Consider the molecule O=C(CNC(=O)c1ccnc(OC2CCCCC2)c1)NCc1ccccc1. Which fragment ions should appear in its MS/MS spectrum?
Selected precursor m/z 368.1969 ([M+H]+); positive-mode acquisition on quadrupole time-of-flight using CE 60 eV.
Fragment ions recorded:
151.051 21 C7H7N2O2+
122.024 36 C6H4NO2+
95.037 11 C5H5NO+
94.029 15 C5H4NO+
91.055 100 C7H7+
CCS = 206.0
